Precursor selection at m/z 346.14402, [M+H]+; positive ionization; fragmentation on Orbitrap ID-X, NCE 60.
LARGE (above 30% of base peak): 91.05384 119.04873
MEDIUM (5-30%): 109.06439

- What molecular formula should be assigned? C22H19NO3
- Unsaturation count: 14
- Detected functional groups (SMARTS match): ester, amide, benzene ring
- In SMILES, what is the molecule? Cc1ccccc1C(=O)Nc1ccc(OC(=O)c2ccccc2C)cc1
